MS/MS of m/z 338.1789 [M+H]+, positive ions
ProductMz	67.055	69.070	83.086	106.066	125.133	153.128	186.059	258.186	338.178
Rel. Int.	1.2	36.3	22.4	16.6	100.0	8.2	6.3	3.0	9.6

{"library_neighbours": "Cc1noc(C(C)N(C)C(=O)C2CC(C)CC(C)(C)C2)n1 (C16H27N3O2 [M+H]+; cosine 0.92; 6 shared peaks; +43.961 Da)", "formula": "C18H27NO3S", "fragments": "153.128 C10H17O+; 125.133 C9H17+; 106.066 C7H8N+; 83.086 C6H11+; 69.070 C5H9+", "smiles": "CC1CC(C(=O)Nc2ccccc2CS(C)(=O)=O)CC(C)(C)C1", "instrument": "Bruker timsTOF Pro 2", "collision_energy": "stepped 20/40/60 eV", "ccs": "182.9"}
